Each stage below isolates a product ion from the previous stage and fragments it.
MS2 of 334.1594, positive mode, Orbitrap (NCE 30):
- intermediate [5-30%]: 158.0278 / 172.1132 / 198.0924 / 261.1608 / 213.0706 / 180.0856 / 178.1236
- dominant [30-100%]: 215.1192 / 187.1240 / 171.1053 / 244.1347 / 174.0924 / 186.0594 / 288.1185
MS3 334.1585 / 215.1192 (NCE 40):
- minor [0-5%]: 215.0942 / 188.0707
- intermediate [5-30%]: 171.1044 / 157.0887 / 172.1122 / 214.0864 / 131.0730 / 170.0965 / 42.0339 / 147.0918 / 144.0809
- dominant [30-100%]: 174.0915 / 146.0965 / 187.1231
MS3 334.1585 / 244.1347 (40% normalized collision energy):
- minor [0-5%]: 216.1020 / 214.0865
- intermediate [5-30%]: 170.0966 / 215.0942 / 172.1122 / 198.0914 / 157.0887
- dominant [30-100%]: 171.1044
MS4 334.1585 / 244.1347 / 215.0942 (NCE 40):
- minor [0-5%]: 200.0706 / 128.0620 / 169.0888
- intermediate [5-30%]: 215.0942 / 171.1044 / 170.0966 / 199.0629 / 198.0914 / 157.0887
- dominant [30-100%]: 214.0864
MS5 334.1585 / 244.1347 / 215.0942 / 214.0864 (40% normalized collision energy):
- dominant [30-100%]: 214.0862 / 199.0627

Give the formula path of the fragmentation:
C17H24N3O2S+, minus C4H9NOS gives C13H15N2O+
C17H24N3O2S+, minus C2H6N2S gives C15H18NO2+, minus C2H5 gives C13H13NO2+, minus H gives C13H12NO2+
- Precursor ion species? [M+H]+
- what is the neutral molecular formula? C17H23N3O2S
- Assigned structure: c1cc(N(C)C)ccc1C1N=C(SC)NC(C)=C1C(=O)OCC
